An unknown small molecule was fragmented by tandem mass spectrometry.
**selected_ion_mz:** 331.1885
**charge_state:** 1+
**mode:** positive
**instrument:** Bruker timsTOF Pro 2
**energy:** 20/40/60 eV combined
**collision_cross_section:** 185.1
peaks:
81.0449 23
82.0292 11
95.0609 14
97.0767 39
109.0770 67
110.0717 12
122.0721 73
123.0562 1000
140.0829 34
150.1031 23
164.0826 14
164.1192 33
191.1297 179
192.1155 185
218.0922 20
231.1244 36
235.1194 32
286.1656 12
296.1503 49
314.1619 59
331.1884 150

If [M+H]+ is correct, the neutral compound is 331.1885 - 1.0073 = 330.1812 Da.
Searched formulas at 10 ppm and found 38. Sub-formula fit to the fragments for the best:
C16H22N6O2 +2.4 ppm, 97%
C14H27N4O3P -2.6 ppm, 95%
C11H23ClN10 +5.0 ppm, 94%
C15H26N2O6 +6.5 ppm, 97%
Peak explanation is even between C16H22N6O2 and C15H26N2O6. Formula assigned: C16H22N6O2 (+2.4 ppm, RDBE 9).
Here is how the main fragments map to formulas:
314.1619 C16H20N5O2+, loss of ammonia (H3N)
296.1503 C16H18N5O+, loss of H5NO
192.1155 C10H14N3O+, loss of C6H9N3O
191.1297 C10H15N4+, loss of C6H8N2O2
140.0829 C6H10N3O+, loss of C10H13N3O
123.0562 C6H7N2O+, loss of C10H16N4O
122.0721 C6H8N3+, loss of C10H15N3O2
109.0770 C6H9N2+, loss of C10H14N4O2
97.0767 C5H9N2+, loss of C11H14N4O2
Suggested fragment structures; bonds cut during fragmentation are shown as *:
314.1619 *C(=O)CCC(NC(=O)c1cc(C)nn1C)C(*)c1ccnn1CC
192.1155 *C1CCC(=O)NC1c1ccnn1CC
140.0829 *NC(=O)c1cc(C)nn1C
123.0562 *C(=O)c1cc(C)nn1C
On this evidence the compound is N-[2-(1-ethyl-1H-pyrazol-5-yl)-6-oxopiperidin-3-yl]-1,3-dimethyl-1H-pyrazole-5-carboxamide (C16H22N6O2), SMILES CCn1nccc1C1NC(=O)CCC1NC(=O)c1cc(C)nn1C.
